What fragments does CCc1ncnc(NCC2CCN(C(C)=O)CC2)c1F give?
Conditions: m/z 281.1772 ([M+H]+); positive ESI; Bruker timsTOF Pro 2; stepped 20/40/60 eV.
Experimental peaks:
98.0970 69 C6H12N+
127.0547 11
140.1074 9 C8H14NO+
142.0779 15 C6H9FN3+
154.0780 3 C7H9FN3+
239.1669 4 C12H20FN4+
281.1779 100 C14H22FN4O+
